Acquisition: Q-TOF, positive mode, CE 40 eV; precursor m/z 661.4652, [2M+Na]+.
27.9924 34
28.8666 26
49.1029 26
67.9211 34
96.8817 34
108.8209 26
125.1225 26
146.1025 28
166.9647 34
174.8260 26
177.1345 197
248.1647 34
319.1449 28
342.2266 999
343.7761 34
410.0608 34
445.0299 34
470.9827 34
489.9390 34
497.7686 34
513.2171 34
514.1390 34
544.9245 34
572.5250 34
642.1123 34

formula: C17H29N5O
smiles: CC(C)Cn1cc(NC(=O)N2CCN(C3CCCC3)CC2)cn1
